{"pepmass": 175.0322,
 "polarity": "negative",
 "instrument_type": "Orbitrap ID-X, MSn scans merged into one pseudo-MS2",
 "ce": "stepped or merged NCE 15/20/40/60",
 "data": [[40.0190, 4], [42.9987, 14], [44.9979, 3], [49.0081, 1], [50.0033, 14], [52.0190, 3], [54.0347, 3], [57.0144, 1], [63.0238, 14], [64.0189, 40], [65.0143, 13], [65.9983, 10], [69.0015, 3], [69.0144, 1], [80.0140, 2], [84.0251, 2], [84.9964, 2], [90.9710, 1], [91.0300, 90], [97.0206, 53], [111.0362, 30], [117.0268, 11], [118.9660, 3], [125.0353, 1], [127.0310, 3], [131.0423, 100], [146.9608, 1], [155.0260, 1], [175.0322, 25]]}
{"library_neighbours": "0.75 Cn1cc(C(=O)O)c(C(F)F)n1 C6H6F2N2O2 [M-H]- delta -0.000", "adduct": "[M-H]-", "candidate_formulas": "C11H9Cl (+1.1 ppm), C6H6F2N2O2 (-1.5 ppm), C7H10FO2P (-4.4 ppm)", "formula": "C6H6F2N2O2", "rdbe": "4", "smiles": "Cn1ncc(C(=O)O)c1C(F)F"}
